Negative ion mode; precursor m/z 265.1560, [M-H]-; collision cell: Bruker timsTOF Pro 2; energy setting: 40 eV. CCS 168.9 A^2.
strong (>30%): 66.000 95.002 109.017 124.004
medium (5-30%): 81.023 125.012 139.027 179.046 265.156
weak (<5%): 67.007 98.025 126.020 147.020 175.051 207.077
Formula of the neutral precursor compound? C14H22N2O3. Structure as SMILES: COC(=O)c1cnoc1CN1CCCC1C(C)(C)C.
